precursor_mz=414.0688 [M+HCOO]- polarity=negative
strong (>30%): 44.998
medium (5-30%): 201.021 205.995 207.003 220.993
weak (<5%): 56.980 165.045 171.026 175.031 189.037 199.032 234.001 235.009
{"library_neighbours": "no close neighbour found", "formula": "C19H16ClN3OS", "smiles": "O=C(CSc1ccc(-c2ccc(Cl)cc2)nn1)NCc1ccccc1", "instrument": "Orbitrap ID-X", "collision_energy": "NCE 60"}
